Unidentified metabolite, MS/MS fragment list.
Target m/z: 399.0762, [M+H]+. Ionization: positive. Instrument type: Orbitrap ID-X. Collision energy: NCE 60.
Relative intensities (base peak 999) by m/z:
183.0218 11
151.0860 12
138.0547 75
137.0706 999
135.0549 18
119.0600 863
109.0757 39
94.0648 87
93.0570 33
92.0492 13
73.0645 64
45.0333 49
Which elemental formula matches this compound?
C17H19ClN2O5S
What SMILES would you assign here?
COCC(C)Oc1ccc(Cl)cc1S(=O)(=O)NC(=O)c1ccnc(C)c1
